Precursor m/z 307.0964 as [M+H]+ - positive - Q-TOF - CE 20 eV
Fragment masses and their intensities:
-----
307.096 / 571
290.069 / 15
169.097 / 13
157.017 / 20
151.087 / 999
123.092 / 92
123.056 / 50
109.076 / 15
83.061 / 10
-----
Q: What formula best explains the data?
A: C14H15ClN4O2
Q: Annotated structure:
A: Cc1c[nH]c(C2(NC(=O)c3ccncc3Cl)CCOC2)n1
